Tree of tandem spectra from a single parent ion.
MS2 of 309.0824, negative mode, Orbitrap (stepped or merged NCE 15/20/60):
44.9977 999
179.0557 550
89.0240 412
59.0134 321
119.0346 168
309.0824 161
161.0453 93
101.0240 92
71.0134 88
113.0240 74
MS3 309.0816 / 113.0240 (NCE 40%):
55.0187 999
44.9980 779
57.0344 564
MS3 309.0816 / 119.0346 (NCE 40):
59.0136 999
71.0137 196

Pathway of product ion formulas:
C11H17O10-, minus C6H12O7 gives C5H5O3-
C11H17O10-, minus C7H10O6 gives C4H7O4-
Adduct	[M+HCOO]-
Formula	C10H16O8
Class	Organooxygen compounds / Carbohydrates and carbohydrate conjugates
Smiles	O=C1CC(OC2OC(CO)C(O)C(O)C2O)CO1
Name	Kinsenoside
Reported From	Anoectochilus formosanus, Goodyera schlechtendaliana and others
